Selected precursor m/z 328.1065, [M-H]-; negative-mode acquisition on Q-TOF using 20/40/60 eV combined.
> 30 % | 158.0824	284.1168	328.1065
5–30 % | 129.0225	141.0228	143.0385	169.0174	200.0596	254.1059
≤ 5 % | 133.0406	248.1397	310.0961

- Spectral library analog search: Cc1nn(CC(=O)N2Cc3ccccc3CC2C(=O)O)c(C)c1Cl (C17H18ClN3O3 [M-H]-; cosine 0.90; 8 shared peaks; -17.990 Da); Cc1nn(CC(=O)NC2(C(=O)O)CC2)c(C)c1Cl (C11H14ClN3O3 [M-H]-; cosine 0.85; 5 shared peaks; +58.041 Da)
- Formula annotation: C14H20ClN3O4
- Fragment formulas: 284.1168 C13H19ClN3O2-; 158.0824 C7H12NO3-; 129.0225 C5H6ClN2-
- RDBE: 6
- Structure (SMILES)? C1(N(CC(=O)O)C(=O)Cn2nc(C)c(Cl)c2C)CCOCC1
